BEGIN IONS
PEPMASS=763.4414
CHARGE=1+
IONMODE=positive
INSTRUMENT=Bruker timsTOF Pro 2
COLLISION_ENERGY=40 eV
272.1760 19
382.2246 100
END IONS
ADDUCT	[2M+H]+
FORMULA	C21H27N5O2
PRECURSOR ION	C42H55N10O4+
FRAGMENTS	382.2246 C21H28N5O2+; 272.1760 C16H22N3O+
SMILES	O=C1C(N2CCN(Cc3nnc(C4CC4)o3)CC2)CCCN1c1ccccc1
